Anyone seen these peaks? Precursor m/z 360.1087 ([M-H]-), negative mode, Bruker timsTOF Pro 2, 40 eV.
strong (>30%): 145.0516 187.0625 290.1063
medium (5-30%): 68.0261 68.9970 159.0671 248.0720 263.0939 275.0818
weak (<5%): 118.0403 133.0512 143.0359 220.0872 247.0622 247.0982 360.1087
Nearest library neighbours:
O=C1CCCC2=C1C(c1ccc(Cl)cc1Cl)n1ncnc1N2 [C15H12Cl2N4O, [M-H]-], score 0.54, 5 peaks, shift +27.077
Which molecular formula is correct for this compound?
C17H14F3N5O
Can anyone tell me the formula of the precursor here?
C17H13F3N5O-
Peak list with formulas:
290.1063 C16H12N5O-, 275.0818 C15H10F3N2-, 263.0939 C15H11N4O-, 145.0516 C7H5N4-, 143.0359 C7H3N4-, 68.9970 CF3-, 68.0261 C2H2N3-
Anyone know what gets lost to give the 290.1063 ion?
CHF3
Total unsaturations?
12
What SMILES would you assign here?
CC(NC(=O)c1ccc(-n2cncn2)nc1)(c1ccccc1)C(F)(F)F
